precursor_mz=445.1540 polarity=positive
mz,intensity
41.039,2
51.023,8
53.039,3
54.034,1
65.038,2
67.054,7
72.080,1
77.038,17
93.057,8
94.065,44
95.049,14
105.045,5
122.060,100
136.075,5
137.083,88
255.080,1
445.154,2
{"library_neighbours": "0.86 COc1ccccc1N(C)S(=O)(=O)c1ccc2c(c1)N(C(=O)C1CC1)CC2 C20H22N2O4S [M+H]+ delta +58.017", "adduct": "[M+H]+", "formula": "C21H24N4O5S", "precursor_ion": "C21H25N4O5S+", "smiles": "c1(NS(=O)(=O)c2cc(-c3[nH]ncc3C(=O)N3CCCC3)oc2C)ccc(OC)cc1C", "name": "N-(4-METHOXY-2-METHYLPHENYL)-2-METHYL-5-[4-(PYRROLIDINE-1-CARBONYL)-1H-PYRAZOL-5-YL]FURAN-3-SULFONAMIDE", "instrument": "Orbitrap ID-X, MSn scans merged into one pseudo-MS2", "collision_energy": "stepped or merged NCE 20/30/40/60"}
